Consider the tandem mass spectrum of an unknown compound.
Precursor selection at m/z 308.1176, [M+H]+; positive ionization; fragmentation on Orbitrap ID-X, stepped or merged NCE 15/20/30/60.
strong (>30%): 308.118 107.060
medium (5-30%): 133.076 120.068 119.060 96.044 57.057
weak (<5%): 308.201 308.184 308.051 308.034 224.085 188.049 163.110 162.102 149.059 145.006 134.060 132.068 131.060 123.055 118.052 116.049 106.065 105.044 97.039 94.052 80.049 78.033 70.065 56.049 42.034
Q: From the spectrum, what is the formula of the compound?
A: C13H17N5O2S
Q: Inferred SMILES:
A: c1c(S(=O)(=O)N(C)C2CN(c3ccccn3)C2)cnn1C
